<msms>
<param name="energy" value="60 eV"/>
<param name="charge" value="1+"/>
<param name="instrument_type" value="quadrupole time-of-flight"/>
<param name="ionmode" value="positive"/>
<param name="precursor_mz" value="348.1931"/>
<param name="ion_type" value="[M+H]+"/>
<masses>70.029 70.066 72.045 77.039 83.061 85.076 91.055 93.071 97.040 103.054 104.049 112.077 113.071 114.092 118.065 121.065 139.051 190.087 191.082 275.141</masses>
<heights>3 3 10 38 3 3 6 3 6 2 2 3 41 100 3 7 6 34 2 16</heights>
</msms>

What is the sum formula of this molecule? C18H25N3O4. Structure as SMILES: CCNC(=O)CCCC(=O)N1CCN(C(=O)Oc2ccccc2)CC1.
